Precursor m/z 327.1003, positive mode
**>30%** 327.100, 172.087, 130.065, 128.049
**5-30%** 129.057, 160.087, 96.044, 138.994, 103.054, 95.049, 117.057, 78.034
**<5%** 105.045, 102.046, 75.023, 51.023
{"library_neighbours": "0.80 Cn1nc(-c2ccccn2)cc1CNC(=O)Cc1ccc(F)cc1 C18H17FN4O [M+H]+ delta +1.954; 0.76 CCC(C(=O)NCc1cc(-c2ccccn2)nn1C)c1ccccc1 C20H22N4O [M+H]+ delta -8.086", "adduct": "[M+H]+", "neutral_mass": "326.0934", "candidate_formulas": "C17H15ClN4O (-1.3 ppm), C15H19FN2OS2 (+2.3 ppm), C20H16F2S (-3.2 ppm); 37 CHNOPSFCl formulas within 5 ppm", "formula": "C17H15ClN4O", "fragments": "172.087 C10H10N3+, 160.087 C9H10N3+, 138.994 C7H4ClO+", "rdbe": "12", "groups": "amide; benzene ring; pyridine; pyrazole; aryl chloride", "smiles": "Cn1nc(-c2ccccn2)cc1CNC(=O)c1cccc(Cl)c1", "instrument": "Orbitrap ID-X, MSn scans merged into one pseudo-MS2", "collision_energy": "stepped or merged NCE 20/40/45/60"}
